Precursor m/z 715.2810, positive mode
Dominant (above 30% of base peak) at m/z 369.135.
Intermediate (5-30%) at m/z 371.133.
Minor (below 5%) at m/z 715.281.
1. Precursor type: [2M+Na]+
2. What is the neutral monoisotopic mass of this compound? 346.1448
3. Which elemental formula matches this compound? C19H23ClN2O2
4. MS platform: Bruker timsTOF Pro 2
5. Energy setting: 20 eV
6. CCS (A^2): 250.8
